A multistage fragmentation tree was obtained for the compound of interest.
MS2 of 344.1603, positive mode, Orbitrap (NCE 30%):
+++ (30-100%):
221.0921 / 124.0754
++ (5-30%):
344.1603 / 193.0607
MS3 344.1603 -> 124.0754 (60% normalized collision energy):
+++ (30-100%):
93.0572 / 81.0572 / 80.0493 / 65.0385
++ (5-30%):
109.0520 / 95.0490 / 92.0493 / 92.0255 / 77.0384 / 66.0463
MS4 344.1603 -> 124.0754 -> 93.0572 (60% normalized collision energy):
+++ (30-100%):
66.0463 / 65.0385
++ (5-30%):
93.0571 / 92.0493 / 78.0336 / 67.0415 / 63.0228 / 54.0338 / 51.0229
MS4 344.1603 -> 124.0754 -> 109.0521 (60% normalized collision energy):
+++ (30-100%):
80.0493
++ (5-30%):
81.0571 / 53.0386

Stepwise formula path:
C18H22N3O4+ -(C11H12N2O3)-> C7H10NO+ -(CH3O)-> C6H7N+
C18H22N3O4+ -(C11H12N2O3)-> C7H10NO+ -(CH3)-> C6H7NO+
{"adduct": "[M+H]+", "formula": "C18H21N3O4", "smiles": "CCOC(=O)c1cc(NC(=O)Nc2cccc(OC)c2)c(C)nc1C"}
